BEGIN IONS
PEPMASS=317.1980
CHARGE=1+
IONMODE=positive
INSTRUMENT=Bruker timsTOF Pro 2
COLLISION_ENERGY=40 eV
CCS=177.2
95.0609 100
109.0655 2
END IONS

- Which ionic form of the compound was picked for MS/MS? [M+H]+
- Which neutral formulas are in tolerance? C8H26FN8O2P (+2.2 ppm), C17H24N4O2 (+2.5 ppm), C12H22F2N8 (-8.9 ppm); 18 CHNOPSFCl formulas within 10 ppm
- Give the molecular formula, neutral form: C17H24N4O2
- Major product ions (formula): 95.0609 C5H7N2+
- Substructures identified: amide; tertiary amine; furan; pyrazole
- Enter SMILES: CCc1ccc(C(=O)N2CCCN(Cc3cnn(C)c3)CC2)o1
